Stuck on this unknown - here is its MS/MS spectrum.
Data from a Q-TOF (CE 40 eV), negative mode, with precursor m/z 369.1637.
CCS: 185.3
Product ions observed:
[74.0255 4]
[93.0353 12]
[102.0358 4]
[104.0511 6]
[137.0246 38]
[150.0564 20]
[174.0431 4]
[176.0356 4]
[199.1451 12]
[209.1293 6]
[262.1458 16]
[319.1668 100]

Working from [M-H]-: M = 369.1637 + 1.0073 = 370.1710 Da.
73 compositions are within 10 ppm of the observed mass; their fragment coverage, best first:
C11H24F2N8O2S -0.3 ppm, 100%
C13H22N8O5 -0.9 ppm, 100%
C18H24F2N2O4 +1.5 ppm, 100%
C12H25F2N6O3P +4.3 ppm, 100%
C18H27FN2O3S -4.5 ppm, 100%
Coverage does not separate C18H24F2N2O4 from C13H22N8O5; the formula is C18H24F2N2O4 (+1.5 ppm, RDBE 7).
MS2 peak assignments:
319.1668 C17H23N2O4-, loss of CF2
209.1293 C11H17N2O2-, loss of C7H6F2O2
199.1451 C10H19N2O2-, loss of C8H4F2O2
176.0356 C9H6NO3-, loss of C9H17F2NO
174.0431 C9H6N2O2-, loss of C9H17F2O2
150.0564 C8H8NO2-, loss of C10H15F2NO2
104.0511 C7H6N-, loss of C11H17F2NO4
Final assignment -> 2-{[2-(difluoromethoxy)phenyl]formamido}-N-[(1-hydroxycycloheptyl)methyl]acetamide, C18H24F2N2O4, O=C(CNC(=O)c1ccccc1OC(F)F)NCC1(O)CCCCCC1
